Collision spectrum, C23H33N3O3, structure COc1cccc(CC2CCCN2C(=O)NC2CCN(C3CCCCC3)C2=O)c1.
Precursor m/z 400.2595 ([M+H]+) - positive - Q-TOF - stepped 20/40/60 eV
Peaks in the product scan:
mass | I
:--- | :---
70.0650 | 9.5
91.0542 | 3.4
99.0554 | 13.6
121.0651 | 17.8
127.0505 | 7.9
147.0800 | 4.7
149.0604 | 4.1
175.1058 | 4.4
183.1494 | 4.0
190.1232 | 10.9
192.1389 | 24.5
200.1077 | 11.7
201.1025 | 3.5
209.1290 | 19.5
218.1182 | 100.0
400.2601 | 68.4
Collision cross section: 199.0
